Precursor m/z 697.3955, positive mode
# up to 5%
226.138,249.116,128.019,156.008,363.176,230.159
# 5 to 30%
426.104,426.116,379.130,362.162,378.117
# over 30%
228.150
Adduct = [2M+H]+
Formula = C21H24N4O
Fragments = 228.150 C14H18N3+
Groups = amide; benzene ring; imidazole
Smiles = Cc1cc(C)c(C(=O)N2CCc3c(ncn3CCc3ccccc3)C2)[nH]1
Name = 3,5-dimethyl-2-[1-(2-phenylethyl)-1H,4H,5H,6H,7H-imidazo[4,5-c]pyridine-5-carbonyl]-1H-pyrrole
Instrument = Bruker timsTOF Pro 2
Collision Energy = 60 eV
